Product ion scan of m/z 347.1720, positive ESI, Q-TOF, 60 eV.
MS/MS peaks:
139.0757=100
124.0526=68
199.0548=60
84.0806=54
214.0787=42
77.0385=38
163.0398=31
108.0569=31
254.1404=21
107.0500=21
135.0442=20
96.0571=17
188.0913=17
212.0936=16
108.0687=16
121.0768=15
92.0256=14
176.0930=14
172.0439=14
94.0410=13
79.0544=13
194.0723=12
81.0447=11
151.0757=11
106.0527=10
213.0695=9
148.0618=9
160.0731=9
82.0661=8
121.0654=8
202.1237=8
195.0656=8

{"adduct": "[M+H]+", "neutral_mass": "346.1641", "precursor_ion": "C17H23N4O4+", "fragments": "139.0757 C8H11O2+, 84.0806 C5H10N+, 77.0385 C6H5+", "diagnostic_ions": "84.0806 = tetrahydropyridinium (piperidine type), 77.0385 = phenyl", "formula": "C17H22N4O4", "rdbe": "9", "groups": "carboxylic acid; methoxy; tertiary amine; benzene ring; piperidine", "smiles": "COc1cc(OC)cc(C(C(=O)O)N2CCCC(n3ccnn3)C2)c1"}
